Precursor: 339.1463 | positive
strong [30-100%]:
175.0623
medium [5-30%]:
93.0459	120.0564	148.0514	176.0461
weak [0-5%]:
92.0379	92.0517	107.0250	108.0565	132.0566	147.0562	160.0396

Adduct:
[M+H]+
Monoisotopic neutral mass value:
338.1379
Chemical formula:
C18H18N4O3
Determine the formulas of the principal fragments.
176.0461 C8H6N3O2+, 175.0623 C8H7N4O+, 148.0514 C7H6N3O+
Canonical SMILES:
CC1COc2ccccc2CN1C(=O)c1cnc2c(cnn2C)c1O
Which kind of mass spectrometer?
Bruker timsTOF Pro 2
Which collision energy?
60 eV
Collision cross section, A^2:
177.8
